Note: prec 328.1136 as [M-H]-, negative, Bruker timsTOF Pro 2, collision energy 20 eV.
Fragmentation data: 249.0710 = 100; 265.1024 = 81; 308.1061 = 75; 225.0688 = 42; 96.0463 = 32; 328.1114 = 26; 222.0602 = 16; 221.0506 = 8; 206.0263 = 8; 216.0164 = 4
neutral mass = 329.1209
precursor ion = C14H19FN3O3S-
fragments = 308.1061 C14H18N3O3S-
neutral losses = FH (hydrogen fluoride) to 308.1061
formula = C14H20FN3O3S
groups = amide, tertiary amine, sulfonamide, benzene ring, pyrrolidine
smiles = CN(C)S(=O)(=O)c1cccc(CN2CC(F)CC2C(N)=O)c1
